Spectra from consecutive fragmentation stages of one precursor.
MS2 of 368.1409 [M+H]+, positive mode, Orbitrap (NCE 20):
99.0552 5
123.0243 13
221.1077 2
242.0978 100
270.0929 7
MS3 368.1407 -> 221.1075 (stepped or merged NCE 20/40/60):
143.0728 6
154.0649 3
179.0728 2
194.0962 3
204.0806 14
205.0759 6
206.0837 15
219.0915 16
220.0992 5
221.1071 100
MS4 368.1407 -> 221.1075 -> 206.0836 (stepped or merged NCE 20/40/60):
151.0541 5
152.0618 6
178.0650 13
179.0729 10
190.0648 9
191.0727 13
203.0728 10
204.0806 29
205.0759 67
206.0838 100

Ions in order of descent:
C20H19FN3O3+ -(C5H6FNO3)-> C15H13N2+ -(CH3)-> C14H10N2+
Give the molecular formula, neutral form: C20H18FN3O3
Top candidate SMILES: Cc1cc(NC(=O)C(Cc2ccccc2)NC(=O)c2ccccc2F)no1
